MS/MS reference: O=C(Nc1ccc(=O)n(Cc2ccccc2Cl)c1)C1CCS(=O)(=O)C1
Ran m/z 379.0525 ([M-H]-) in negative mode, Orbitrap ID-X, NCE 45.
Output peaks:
315.0901,0.02|313.0742,0.12|254.0359,0.21|190.0741,0.05
189.0662,0.03|188.0585,0.21|162.0429,0.04|146.0607,0.02
135.0194,1.00|90.9854,0.62|64.9697,0.12|63.9619,0.50
